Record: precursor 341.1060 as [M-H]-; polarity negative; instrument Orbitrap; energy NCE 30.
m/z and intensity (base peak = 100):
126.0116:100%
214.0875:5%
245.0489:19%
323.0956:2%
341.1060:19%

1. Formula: C19H19ClN2O2
2. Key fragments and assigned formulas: 245.0489 C13H10ClN2O-, 214.0875 C13H12NO2-, 126.0116 C6H5ClN-
3. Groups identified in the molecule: amide, benzene ring, aryl chloride
4. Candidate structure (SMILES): O=C(Nc1ccc(Cl)cc1)c1ccccc1NC(=O)C1CCCC1
